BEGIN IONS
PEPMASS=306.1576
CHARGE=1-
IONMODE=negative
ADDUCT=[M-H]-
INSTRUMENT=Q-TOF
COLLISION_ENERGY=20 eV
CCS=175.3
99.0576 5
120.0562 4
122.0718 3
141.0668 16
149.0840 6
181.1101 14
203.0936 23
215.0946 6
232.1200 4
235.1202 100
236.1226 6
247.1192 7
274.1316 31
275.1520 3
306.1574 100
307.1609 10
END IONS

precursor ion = C14H20N5O3-
formula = C14H21N5O3
groups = amide; methoxy; pyrrolidine
smiles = COC1CC(c2nc(C)n[nH]2)N(C(=O)C2CN(C(C)=O)C2)C1
